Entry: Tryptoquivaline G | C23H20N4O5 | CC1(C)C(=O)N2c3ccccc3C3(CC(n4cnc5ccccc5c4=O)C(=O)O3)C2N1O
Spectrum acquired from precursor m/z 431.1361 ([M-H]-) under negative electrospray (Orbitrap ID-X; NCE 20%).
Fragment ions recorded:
strong (>30%): 145.040
medium (5-30%): 159.056 171.092 241.097
weak (<5%): 185.048 226.074 401.137 431.135
